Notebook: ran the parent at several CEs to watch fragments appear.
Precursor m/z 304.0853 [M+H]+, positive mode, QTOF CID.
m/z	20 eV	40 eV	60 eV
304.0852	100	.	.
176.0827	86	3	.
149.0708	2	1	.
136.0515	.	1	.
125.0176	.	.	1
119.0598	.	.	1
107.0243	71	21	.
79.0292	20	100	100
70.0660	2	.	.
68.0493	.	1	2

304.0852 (C15H15ClN3O2+) dominates at low energy and 79.0292 (C4H3N2+) at high energy.
formula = C15H14ClN3O2
smiles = O=C(c1cnccn1)N1CCC(Oc2cccc(Cl)c2)C1
